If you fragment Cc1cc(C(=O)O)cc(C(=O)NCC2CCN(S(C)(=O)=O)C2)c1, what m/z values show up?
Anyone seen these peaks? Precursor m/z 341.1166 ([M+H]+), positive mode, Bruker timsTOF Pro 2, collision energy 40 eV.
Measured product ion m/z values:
77.039 50
79.054 81
82.065 65
107.049 35
135.044 404
147.044 99
163.039 999
323.105 62
Ion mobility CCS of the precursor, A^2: 180.4
